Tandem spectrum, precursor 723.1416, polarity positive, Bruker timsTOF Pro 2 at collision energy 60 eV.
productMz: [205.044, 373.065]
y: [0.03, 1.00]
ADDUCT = [2M+Na]+
FORMULA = C16H18N2O3S2
FRAGMENTS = 373.065 C16H18N2NaO3S2+
SMILES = O=C(O)CCC1CCCCN1C(=O)c1cnc(-c2ccsc2)s1
